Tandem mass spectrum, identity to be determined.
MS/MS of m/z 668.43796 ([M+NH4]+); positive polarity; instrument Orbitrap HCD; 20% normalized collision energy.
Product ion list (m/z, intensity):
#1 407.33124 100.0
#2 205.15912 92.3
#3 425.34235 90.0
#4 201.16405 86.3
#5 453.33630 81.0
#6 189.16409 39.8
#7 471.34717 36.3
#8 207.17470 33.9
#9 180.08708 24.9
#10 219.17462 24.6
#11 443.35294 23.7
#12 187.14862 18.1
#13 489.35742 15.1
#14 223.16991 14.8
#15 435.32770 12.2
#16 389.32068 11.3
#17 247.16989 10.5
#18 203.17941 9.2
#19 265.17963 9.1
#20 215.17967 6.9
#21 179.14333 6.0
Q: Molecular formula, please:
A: C36H58O10
Q: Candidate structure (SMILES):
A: CC1CCC2(C(=O)OC3OC(CO)C(O)C(O)C3O)CCC3(C)C(=CCC4C5(C)CC(O)C(O)C(C)(C)C5CCC43C)C2C1(C)O
Q: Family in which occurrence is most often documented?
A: Rosaceae
